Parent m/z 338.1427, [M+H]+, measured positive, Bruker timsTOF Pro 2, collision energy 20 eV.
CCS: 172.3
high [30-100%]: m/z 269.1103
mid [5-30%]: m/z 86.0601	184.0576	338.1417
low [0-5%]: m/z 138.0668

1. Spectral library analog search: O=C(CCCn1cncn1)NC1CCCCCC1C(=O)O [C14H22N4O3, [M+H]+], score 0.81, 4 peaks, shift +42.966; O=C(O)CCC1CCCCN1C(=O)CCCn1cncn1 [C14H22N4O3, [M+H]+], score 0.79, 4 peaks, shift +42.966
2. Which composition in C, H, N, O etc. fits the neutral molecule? C15H17F2N5O2
3. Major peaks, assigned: 269.1103 C13H15F2N2O2+; 184.0576 C9H8F2NO+; 86.0601 C4H8NO+
4. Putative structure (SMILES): O=C(CCCn1cncn1)NCCNC(=O)c1ccc(F)cc1F
